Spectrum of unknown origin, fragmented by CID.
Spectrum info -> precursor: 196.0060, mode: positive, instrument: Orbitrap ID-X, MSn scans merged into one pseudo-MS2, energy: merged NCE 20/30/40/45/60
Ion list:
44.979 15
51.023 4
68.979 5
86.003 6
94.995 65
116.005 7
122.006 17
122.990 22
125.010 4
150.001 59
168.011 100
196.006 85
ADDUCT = [M+H]+
FORMULA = C8H5NO3S
SMILES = O=C(O)c1cc2ccsc2c(=O)[nH]1
